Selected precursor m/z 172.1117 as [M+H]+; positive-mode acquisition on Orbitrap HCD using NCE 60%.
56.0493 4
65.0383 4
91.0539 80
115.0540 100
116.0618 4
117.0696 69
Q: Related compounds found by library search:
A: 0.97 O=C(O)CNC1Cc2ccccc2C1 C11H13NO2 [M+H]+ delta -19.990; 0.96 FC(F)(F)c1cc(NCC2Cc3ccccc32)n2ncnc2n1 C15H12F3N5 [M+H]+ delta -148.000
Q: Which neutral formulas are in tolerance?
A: C12H13N (-2.2 ppm)
Q: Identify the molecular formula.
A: C12H13N
Q: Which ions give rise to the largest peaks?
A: 117.0696 C9H9+, 116.0618 C9H8+, 115.0540 C9H7+, 91.0539 C7H7+, 56.0493 C3H6N+
Q: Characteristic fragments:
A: 91.0539 = benzyl/tropylium
Q: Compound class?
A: Indanes
Q: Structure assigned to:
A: rasagiline
Q: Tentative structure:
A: C#CCNC1CCc2ccccc21
